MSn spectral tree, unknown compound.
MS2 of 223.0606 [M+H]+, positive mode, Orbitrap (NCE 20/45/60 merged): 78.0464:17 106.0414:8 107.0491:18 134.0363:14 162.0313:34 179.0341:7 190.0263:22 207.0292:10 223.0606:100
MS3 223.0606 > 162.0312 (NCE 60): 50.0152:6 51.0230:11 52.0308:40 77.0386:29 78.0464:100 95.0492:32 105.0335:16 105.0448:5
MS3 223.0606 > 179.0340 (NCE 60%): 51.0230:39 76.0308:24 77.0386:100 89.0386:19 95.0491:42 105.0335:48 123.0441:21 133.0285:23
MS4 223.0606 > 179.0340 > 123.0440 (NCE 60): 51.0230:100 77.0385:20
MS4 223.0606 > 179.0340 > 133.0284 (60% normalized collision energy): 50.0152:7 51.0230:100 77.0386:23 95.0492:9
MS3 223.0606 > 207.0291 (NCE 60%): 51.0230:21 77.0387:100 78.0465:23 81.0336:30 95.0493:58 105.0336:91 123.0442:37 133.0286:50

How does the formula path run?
C11H11O5+ -(C2H5O2)-> C9H6O3+
C11H11O5+ -(C2H4O)-> C9H7O4+ -(C2O2)-> C7H7O2+
C11H11O5+ -(C2H4O)-> C9H7O4+ -(CH2O2)-> C8H5O2+
C11H11O5+ -(CH4)-> C10H7O5+
1. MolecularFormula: C11H10O5
2. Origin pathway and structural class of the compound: Shikimates and Phenylpropanoids / Coumarins
3. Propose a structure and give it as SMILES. c1(OC)c(O)c(OC)cc2ccc(=O)oc12
4. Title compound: Isofraxidin
